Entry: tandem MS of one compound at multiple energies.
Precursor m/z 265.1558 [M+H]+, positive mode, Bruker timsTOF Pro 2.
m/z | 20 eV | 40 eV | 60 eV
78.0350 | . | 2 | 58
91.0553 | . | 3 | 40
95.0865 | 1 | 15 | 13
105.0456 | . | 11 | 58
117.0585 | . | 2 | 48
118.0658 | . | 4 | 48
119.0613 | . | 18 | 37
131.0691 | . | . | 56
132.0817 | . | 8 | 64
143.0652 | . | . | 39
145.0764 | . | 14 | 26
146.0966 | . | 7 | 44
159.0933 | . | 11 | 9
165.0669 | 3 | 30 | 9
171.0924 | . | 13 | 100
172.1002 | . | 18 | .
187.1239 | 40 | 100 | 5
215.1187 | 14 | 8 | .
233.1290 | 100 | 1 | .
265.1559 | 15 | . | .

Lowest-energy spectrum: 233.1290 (C13H17N2O2+) on top. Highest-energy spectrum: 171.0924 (C11H11N2+) on top.
Fragments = 233.1290 C13H17N2O2+; 215.1187 C13H15N2O+; 187.1239 C12H15N2+; 172.1002 C11H12N2+; 171.0924 C11H11N2+; 165.0669 C8H9N2O2+; 159.0933 C10H11N2+; 146.0966 C10H12N+
Formula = C14H20N2O3
Smiles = O(C)C1(C)CCCN(c2cccc(C(=O)O)n2)CC1
